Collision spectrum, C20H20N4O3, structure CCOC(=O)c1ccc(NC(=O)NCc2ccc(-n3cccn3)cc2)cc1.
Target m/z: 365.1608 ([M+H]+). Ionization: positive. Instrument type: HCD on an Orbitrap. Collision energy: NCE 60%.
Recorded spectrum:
157.076=100.0
120.044=16.4
145.076=12.9
128.062=10.1
130.065=9.5
92.049=3.9
103.054=2.5
145.065=2.4
